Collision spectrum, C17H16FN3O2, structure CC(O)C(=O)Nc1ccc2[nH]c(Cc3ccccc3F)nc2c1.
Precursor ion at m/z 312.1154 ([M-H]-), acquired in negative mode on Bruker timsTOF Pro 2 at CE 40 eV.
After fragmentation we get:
over 30%:
220.0877 [C14H10N3-]
5 to 30%:
205.0767 [C14H9N2-]; 219.0797; 230.0719 [C15H8N3-]; 240.0940 [C14H11FN3-]
up to 5%:
246.0666 [C15H8N3O-]; 248.0828 [C15H10N3O-]; 292.1091 [C17H14N3O2-]
CCS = 177.0
